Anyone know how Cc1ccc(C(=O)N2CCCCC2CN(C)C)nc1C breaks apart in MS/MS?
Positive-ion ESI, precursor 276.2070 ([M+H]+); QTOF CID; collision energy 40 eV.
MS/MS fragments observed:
strong (>30%): 106.066 231.150
medium (5-30%): 77.039 79.055 134.061
weak (<5%): 124.076 133.077
Collision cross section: 168.5
